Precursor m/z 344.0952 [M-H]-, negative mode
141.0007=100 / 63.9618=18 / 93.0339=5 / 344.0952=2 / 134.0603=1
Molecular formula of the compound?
C18H19NO4S
Assigned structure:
CC(=O)c1cccc(NC(=O)CCCS(=O)(=O)c2ccccc2)c1
Instrument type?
Orbitrap ID-X
CE:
stepped or merged NCE 20/30/60
